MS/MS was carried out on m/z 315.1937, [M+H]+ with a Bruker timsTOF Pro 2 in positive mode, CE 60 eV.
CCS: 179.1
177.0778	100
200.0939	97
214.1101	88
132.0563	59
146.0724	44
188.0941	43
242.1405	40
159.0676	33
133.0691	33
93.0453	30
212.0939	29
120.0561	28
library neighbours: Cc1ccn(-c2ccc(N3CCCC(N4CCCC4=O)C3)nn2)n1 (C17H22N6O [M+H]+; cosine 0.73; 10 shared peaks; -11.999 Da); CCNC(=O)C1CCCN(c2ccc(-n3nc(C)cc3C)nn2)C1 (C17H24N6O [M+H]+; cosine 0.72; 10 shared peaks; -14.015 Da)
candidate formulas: C16H22N6O (+2.9 ppm), C12H27FN2O6 (+3.5 ppm), C11H22F4N6 (+7.1 ppm); 23 CHNOPSFCl formulas within 10 ppm
formula: C16H22N6O
fragments: 242.1405 C13H16N5+; 214.1101 C11H12N5+; 200.0939 C10H10N5+; 188.0941 C9H10N5+; 159.0676 C8H7N4+; 146.0724 C8H8N3+; 132.0563 C7H6N3+; 93.0453 C5H5N2+
rdbe: 9
smiles: C1C(C(=O)NCC)CCCN1c1ccc(-n2ccc(C)n2)nn1
name: N-ethyl-1-[6-(3-methyl-1H-pyrazol-1-yl)pyridazin-3-yl]piperidine-3-carboxamide
